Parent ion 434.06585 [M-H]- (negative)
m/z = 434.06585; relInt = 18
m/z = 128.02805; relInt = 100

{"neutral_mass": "435.0728", "formula": "C18H22BrN5OS", "smiles": "CCc1nc2sc(C(c3cccc(Br)c3)N3CCN(C)CC3)c(O)n2n1", "instrument": "Orbitrap ID-X", "collision_energy": "NCE 20"}
